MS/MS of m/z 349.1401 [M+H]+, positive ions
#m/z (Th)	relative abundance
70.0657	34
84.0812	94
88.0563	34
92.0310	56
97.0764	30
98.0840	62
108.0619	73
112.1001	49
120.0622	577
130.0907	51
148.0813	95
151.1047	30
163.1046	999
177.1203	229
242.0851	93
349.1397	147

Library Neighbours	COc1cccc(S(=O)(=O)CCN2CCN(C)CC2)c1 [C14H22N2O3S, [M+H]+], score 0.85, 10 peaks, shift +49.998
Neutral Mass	348.1319
Candidate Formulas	C12H23F3N2O4S (-0.7 ppm), C15H22F2N2O3S (+2.6 ppm), C13H19F3N6S (-4.5 ppm), C15H17FN6O3 (-5.2 ppm); 86 CHNOPSFCl formulas within 10 ppm
Formula	C15H22F2N2O3S
Rdbe	5
Smiles	COc1cccc(S(=O)(=O)CCN2CCN(CC(F)F)CC2)c1
Instrument	Bruker timsTOF Pro 2
Collision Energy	40 eV
Ccs	179.7
